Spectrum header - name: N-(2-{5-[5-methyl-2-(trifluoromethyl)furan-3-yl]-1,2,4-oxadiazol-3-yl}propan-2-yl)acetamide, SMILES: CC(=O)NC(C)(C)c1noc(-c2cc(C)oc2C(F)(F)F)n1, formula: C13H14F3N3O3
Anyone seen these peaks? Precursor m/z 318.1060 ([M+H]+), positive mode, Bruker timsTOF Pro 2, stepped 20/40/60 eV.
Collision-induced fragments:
strong (>30%): 177.016 259.069 [C11H10F3N2O2+] 276.096 [C11H13F3N3O2+]
medium (5-30%): 101.020 [C5H3F2+] 121.026 [C5H4F3+] 127.019 149.021 [C6H4F3O+] 318.107 [C13H15F3N3O3+]
CCS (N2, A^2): 166.3
